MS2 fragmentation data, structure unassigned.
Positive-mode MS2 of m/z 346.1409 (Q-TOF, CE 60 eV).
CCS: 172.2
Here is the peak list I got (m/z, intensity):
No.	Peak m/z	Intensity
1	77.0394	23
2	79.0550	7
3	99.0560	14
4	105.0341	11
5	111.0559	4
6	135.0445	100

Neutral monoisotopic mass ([M+H]+): 346.1409 - 1.0073 = 345.1336 Da
Elemental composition C17H19N3O5 (+3.3 ppm, RDBE 10), picked from 61 formulas within 10 ppm.
Explaining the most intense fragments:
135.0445 C8H7O2+, loss of C9H13N3O3; methylenedioxybenzyl or methoxybenzoyl
111.0559 C5H7N2O+, loss of C12H13NO4
105.0341 C7H5O+, loss of C10H15N3O4
99.0560 C4H7N2O+, loss of C13H13NO4
79.0550 C6H7+, loss of C11H13N3O5
77.0394 C6H5+, loss of C11H15N3O5; phenyl
Candidate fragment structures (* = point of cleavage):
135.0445 *Cc1ccc2c(c1)OCO2
111.0559 *C(*)Oc1cnn(C)c1
99.0560 *Oc1cnn(C)c1
Solution: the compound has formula C17H19N3O5 and SMILES Cn1cc(OC2COCC2NC(=O)Cc2ccc3c(c2)OCO3)cn1.
